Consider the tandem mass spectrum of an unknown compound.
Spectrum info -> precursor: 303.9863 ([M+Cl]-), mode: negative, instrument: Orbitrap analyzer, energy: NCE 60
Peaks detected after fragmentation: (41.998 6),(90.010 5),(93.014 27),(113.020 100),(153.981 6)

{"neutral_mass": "269.0167", "precursor_ion": "C11H6Cl2F2N3O-", "fragments": "153.981 C5HClN3O-; 113.020 C6H3F2-; 93.014 C6H2F-; 90.010 C4N3-; 41.998 CNO-", "diagnostic_ions": "41.998 = cyanate", "formula": "C11H6ClF2N3O", "rdbe": "9", "groups": "amide; benzene ring; pyrimidine; aryl fluoride; aryl chloride", "smiles": "O=C(Nc1cnc(Cl)nc1)c1ccc(F)c(F)c1"}
